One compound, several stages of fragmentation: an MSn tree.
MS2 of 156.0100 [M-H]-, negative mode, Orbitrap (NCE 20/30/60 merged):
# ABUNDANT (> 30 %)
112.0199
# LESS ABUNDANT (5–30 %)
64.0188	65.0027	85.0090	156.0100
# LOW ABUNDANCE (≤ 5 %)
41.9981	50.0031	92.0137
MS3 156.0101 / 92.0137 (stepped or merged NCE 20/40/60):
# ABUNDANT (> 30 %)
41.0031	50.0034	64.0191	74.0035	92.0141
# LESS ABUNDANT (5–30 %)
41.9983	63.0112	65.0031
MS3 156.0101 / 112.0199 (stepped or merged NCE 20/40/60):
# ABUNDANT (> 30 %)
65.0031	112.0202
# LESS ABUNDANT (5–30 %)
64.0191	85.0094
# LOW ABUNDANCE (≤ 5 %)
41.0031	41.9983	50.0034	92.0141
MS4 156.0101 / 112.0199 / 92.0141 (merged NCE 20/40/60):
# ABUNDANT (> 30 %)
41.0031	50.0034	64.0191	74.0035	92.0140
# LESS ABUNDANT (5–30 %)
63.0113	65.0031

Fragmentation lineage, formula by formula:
C6H3FNO3-, minus CHFO2 gives C5H2NO-
C6H3FNO3-, minus CO2 gives C5H3FNO-, minus FH gives C5H2NO-
formula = C6H4FNO3
smiles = O=C(O)c1cc(F)c[nH]c1=O
name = 5-FLUORO-2-HYDROXYNICOTINIC ACID
